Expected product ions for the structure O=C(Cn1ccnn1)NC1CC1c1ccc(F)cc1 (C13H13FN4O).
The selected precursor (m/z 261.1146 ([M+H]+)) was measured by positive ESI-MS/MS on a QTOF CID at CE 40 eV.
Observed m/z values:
**Intense [> 30 %]** 103.055,109.046,123.061,135.058
**Moderate [5–30 %]** 77.040,115.055,121.046,133.046,146.053,150.072
**Faint [≤ 5 %]** 83.030,97.046,101.039,102.047,127.055,147.061,149.040
